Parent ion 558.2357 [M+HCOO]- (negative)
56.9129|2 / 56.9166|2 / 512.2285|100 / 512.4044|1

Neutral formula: C29H31N5O4. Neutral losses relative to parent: CH2O2 (formic acid from the adduct) to 512.2285. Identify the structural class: Benzene and substituted derivatives / Anilides. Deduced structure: COc1cc2c(Nc3ccc(NC(=O)c4ccccc4)cc3)ncnc2cc1OCCCN1CCOCC1. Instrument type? Orbitrap ID-X. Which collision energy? 20% (normalized).
